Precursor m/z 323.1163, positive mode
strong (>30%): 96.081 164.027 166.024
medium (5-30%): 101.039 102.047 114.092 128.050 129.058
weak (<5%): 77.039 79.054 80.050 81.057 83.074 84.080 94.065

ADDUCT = [M+H]+
CANDIDATE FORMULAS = C9H18F4N4O2S (+1.1 ppm), C16H19ClN2O3 (+1.9 ppm), C12H20F2N4S2 (-2.2 ppm); 58 CHNOPSFCl formulas within 10 ppm
FORMULA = C16H19ClN2O3
PRECURSOR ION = C16H20ClN2O3+
DIAGNOSTIC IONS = 84.080 = tetrahydropyridinium (piperidine type); 77.039 = phenyl
SMILES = O=C(Cc1c[nH]c2cccc(Cl)c12)N1CCCC(O)(CO)C1
INSTRUMENT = Bruker timsTOF Pro 2
COLLISION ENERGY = 60 eV
CCS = 171.4
